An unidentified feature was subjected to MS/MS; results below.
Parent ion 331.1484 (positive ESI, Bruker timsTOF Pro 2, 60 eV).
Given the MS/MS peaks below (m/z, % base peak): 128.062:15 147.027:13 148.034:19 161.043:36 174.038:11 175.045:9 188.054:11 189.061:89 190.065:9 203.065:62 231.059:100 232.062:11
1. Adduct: [M+H]+
2. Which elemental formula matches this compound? C18H22N2O2S
3. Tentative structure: COC1(CC(=O)NCc2ccc(-c3scnc3C)cc2)CCC1
4. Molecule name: 2-(1-methoxycyclobutyl)-N-{[4-(4-methyl-1,3-thiazol-5-yl)phenyl]methyl}acetamide
